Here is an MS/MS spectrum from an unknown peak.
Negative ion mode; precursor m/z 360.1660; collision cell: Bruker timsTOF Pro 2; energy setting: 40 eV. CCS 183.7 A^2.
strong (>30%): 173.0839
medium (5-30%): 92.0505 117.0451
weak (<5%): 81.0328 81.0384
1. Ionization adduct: [M+HCOO]-
2. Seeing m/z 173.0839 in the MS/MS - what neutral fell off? C8H13NO4
3. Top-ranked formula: C16H21N5O2
4. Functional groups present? alcohol; urea; benzene ring
5. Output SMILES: O=C(NCc1nncn1-c1ccccc1)NC1CCC(O)CC1
